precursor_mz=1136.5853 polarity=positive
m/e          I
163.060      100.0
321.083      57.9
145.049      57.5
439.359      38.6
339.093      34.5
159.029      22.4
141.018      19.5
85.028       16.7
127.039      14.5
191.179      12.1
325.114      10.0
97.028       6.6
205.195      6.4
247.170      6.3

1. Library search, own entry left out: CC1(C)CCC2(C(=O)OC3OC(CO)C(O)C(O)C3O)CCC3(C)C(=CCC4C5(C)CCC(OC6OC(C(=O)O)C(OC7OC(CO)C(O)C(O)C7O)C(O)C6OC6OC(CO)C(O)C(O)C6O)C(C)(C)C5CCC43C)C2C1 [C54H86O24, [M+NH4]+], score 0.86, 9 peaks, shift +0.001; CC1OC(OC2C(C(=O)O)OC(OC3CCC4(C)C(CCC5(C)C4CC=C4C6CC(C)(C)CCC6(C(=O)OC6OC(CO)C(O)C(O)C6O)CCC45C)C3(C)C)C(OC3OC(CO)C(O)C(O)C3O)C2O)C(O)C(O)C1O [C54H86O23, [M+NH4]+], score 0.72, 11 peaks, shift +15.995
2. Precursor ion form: [M+NH4]+
3. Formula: C54H86O24
4. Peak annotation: 163.060 C6H11O5+; 159.029 C6H7O5+; 145.049 C6H9O4+; 141.018 C6H5O4+; 127.039 C6H7O3+; 97.028 C5H5O2+; 85.028 C4H5O2+
5. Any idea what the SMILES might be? CC1(C)CCC2(C(=O)OC3OC(CO)C(O)C(O)C3O)CCC3(C)C(=CCC4C5(C)CCC(OC6OC(C(=O)O)C(OC7OC(CO)C(O)C(O)C7O)C(OC7OC(CO)C(O)C(O)C7O)C6O)C(C)(C)C5CCC43C)C2C1
6. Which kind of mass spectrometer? Orbitrap ID-X
7. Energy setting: NCE 20
